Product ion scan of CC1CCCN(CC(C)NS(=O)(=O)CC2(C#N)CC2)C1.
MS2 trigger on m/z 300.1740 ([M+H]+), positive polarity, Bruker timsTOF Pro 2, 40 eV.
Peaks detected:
mass/charge	Height
80.050	6
83.086	6
98.097	6
100.113	9
112.112	72
137.107	5
140.144	100
300.174	10
CCS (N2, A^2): 166.4
